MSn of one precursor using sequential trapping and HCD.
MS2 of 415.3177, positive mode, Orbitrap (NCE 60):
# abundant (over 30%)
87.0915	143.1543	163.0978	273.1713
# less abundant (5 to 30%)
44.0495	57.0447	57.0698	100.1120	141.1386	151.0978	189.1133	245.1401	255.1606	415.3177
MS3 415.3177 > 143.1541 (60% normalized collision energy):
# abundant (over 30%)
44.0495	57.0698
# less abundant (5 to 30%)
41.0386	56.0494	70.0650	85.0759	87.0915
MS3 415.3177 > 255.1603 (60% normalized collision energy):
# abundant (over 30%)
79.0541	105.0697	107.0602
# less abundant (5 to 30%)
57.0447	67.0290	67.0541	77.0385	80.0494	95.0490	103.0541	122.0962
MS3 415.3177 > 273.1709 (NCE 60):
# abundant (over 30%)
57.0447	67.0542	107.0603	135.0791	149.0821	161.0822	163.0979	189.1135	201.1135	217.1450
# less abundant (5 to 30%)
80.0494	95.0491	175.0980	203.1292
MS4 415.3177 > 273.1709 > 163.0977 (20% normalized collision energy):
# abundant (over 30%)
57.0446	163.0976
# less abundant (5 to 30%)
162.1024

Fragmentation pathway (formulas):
C23H39N6O+ -(C15H20N4O)-> C8H19N2+
C23H39N6O+ -(C8H20N2O)-> C15H19N4+
C23H39N6O+ -(C8H18N2)-> C15H21N4O+ -(C7H10O)-> C8H11N4+
{"adduct": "[M+H]+", "formula": "C23H38N6O", "smiles": "CC(C)CN1CCN(C(=O)CCC2CCN(c3cc(NC4CC4)ncn3)CC2)CC1"}
